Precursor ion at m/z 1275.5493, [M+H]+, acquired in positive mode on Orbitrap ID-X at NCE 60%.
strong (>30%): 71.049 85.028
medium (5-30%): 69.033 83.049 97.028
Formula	C56H90O32
Fragments	97.028 C5H5O2+; 85.028 C4H5O2+; 83.049 C5H7O+; 71.049 C4H7O+; 69.033 C4H5O+
Smiles	C=C1CC23CCC4C(C)(C(=O)OC5OC(CO)C(O)C(OC6OC(CO)C(O)C(O)C6O)C5OC5OC(C)C(O)C(O)C5O)CCCC4(C)C2CCC1(OC1OC(CO)C(O)C(OC2OC(CO)C(O)C(O)C2O)C1OC1OC(CO)C(O)C(O)C1O)C3
Name	Rebaudioside n
